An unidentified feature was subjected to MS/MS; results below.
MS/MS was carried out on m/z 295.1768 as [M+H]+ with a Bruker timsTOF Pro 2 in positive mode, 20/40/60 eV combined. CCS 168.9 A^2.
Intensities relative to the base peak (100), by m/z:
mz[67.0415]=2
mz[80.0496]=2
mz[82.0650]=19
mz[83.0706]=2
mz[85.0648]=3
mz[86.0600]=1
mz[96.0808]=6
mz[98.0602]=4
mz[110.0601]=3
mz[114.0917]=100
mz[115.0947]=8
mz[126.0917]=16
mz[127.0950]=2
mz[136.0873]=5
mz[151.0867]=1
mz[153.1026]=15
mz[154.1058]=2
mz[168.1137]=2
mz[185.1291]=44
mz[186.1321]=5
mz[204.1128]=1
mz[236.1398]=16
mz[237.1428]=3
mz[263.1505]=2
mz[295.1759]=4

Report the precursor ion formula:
C14H23N4O3+
Can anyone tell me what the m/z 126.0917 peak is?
C7H12NO+
Based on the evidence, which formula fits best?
C14H22N4O3
What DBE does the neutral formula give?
6
Structure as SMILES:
CNC(=O)C1(COC)CCCN1Cc1noc(C2CC2)n1
Assigned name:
1-[(5-cyclopropyl-1,2,4-oxadiazol-3-yl)methyl]-2-(methoxymethyl)-N-methylpyrrolidine-2-carboxamide
